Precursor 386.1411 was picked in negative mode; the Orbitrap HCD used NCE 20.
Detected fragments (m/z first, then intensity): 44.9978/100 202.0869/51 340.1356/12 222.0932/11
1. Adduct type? [M+HCOO]-
2. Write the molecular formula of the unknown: C20H20FNO3
3. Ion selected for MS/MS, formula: C21H21FNO5-
4. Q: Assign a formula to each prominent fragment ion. 340.1356 C20H19FNO3-; 222.0932 C12H13FNO2-; 202.0869 C12H12NO2-
5. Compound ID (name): N-[2-(1-benzofuran-2-yl)-2-hydroxypropyl]-3-(2-fluorophenyl)propanamide
6. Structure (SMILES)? CC(O)(CNC(=O)CCc1ccccc1F)c1cc2ccccc2o1
